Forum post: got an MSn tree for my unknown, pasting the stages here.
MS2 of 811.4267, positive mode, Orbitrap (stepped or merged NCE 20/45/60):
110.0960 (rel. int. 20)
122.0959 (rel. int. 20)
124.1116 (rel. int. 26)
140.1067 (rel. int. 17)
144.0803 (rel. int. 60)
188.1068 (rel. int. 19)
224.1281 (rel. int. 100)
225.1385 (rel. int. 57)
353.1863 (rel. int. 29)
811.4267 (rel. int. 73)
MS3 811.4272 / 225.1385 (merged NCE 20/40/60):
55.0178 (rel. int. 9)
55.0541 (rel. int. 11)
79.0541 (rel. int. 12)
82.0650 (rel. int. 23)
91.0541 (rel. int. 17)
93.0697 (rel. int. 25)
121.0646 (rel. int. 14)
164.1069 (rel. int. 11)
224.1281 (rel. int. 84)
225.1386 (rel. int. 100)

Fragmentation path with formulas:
C46H59N4O9+, minus C31H42N2O9 gives C15H17N2+
- Name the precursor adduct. [M+H]+
- Predicted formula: C46H58N4O9
- Substance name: vinblastine
- Proposed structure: CCC1(O)CC2CN(CCc3c([nH]c4ccccc34)C(C(=O)OC)(c3cc4c(cc3OC)N(C)C3C(O)(C(=O)OC)C(OC(C)=O)C5(CC)C=CCN6CCC43C65)C2)C1
